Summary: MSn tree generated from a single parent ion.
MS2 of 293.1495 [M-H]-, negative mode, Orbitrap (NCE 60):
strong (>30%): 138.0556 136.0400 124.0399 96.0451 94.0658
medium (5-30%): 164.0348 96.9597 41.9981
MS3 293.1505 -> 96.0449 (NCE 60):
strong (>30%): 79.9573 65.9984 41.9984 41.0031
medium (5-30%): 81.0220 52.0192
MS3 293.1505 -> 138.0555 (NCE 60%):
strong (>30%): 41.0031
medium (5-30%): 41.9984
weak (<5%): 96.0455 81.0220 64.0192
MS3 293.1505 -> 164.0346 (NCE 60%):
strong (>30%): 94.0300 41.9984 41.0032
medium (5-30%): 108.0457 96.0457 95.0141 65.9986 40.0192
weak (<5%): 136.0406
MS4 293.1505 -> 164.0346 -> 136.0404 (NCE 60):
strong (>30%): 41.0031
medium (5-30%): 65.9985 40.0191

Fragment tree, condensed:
C15H21N2O4- -(C10H15NO3)-> C5H6NO-
C15H21N2O4- -(C8H13NO2)-> C7H8NO2-
C15H21N2O4- -(C7H15NO)-> C8H6NO3- -(CO)-> C7H6NO2-
1. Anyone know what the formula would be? C15H22N2O4
2. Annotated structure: CCC1(NC(=O)Cn2c(C)cc(O)cc2=O)CCOCC1
